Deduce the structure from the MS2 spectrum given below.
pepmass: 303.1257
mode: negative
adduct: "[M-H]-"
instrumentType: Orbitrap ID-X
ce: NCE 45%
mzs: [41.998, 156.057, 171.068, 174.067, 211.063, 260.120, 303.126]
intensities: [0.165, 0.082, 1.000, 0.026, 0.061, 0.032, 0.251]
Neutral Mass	304.1324
Precursor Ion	C18H15N4O-
Fragments	171.068 C9H7N4-, 156.057 C9H6N3-, 41.998 CNO-
Diagnostic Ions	41.998 = cyanate
Formula	C18H16N4O
Rdbe	13
Groups	amide; benzene ring; pyridine; pyrimidine
Smiles	O=C(CCc1ccccc1)Nc1cnc(-c2cccnc2)nc1
Name	3-PHENYL-N-[2-(PYRIDIN-3-YL)PYRIMIDIN-5-YL]PROPANAMIDE
